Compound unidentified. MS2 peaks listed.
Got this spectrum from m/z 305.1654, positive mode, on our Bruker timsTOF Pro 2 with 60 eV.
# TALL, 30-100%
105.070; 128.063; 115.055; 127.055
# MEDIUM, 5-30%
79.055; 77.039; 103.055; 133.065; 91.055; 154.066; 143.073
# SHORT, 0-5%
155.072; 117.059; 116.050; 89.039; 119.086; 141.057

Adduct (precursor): [M+H]+. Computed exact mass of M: 304.1576. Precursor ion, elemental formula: C20H21N2O+. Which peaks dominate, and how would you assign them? 128.063 C10H8+, 115.055 C9H7+, 105.070 C8H9+. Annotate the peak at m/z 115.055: C9H7+. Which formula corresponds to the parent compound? C20H20N2O. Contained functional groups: amide, nitrile, benzene ring, pyrrolidine. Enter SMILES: Cc1cccc(C(=O)N2CC(C#N)C(c3ccccc3)C2)c1C.
